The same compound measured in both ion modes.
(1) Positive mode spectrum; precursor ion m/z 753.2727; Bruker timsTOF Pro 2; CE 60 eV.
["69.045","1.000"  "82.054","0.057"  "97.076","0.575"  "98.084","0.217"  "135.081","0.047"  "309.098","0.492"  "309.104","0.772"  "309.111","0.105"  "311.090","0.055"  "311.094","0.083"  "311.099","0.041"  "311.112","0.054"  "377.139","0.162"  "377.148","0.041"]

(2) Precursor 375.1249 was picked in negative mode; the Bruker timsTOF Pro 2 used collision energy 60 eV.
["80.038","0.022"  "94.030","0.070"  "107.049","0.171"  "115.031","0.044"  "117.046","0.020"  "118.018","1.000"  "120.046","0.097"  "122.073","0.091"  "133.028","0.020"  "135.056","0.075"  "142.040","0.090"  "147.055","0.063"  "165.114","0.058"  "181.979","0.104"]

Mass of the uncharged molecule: 376.1327 from 753.2727 as [2M+H]+; 376.1322 from 375.1249 as [M-H]-.
{"formula": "C16H20N6O3S", "fragments": "from the [2M+H]+ precursor, 98.084 C5H10N2+; 97.076 C5H9N2+; 82.054 C4H6N2+; 69.045 C3H5N2+", "smiles": "c12cc(S(=O)(=O)N3CCN(C)C(c4ncc[nH]4)C3)cnc1onc2CC", "name": "4-({3-ethyl-[1,2]oxazolo[5,4-b]pyridin-5-yl}sulfonyl)-2-(1H-imidazol-2-yl)-1-methylpiperazine"}
